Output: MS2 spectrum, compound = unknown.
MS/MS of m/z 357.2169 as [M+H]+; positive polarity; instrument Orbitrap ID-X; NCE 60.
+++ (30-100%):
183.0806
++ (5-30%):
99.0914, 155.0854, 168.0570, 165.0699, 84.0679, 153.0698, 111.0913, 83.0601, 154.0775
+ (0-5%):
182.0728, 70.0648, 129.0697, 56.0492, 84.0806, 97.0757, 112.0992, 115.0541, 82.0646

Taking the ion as [M+H]+, the neutral mass is 357.2169 - 1.0073 = 356.2096 Da.
Filtering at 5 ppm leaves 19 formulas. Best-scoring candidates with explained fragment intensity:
C11H26F2N8O3 +0.1 ppm, 87%
C21H28N2O3 -1.0 ppm, 100%
C12H30FN6O3P -1.3 ppm, 78%
C13H30ClFN6O2 -1.8 ppm, 61%
Final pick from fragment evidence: C21H28N2O3, at -1.0 ppm, RDBE 9.
Can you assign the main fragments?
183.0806 C13H11O+, loss of C8H18N2O2
168.0570 C12H8O+, loss of C9H21N2O2
165.0699 C13H9+, loss of C8H20N2O3
155.0854 C12H11+, loss of C9H18N2O3
99.0914 C5H11N2+, loss of C16H18O3
Product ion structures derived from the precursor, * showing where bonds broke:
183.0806 *Cc1cccc(Oc2ccccc2)c1
168.0570 *c1cccc(Oc2ccccc2)c1
Identified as O(CCO)CCN1CCN(Cc2cccc(Oc3ccccc3)c2)CC1 (molecular formula C21H28N2O3).
Identify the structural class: Benzenoids > Benzene and substituted derivatives > Diphenylethers
